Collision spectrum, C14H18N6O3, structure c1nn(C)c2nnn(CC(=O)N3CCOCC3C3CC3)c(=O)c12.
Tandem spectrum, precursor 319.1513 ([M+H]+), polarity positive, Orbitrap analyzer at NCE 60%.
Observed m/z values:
abundant (> 30 %): 136.0511; 109.0400 | less abundant (5–30 %): 108.0560; 82.0289; 81.0449; 81.0211; 72.0445; 54.0340; 44.0496 | low abundance (≤ 5 %): 164.0576; 149.0352; 56.0496; 53.0387; 42.0340
